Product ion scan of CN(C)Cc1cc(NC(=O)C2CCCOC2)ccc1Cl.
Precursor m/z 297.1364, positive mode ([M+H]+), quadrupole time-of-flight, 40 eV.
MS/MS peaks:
85.066:38; 111.045:31; 113.016:25; 125.016:22; 133.053:19; 140.027:68; 154.042:18; 168.022:100; 171.069:14; 193.029:14; 206.038:30; 234.069:26
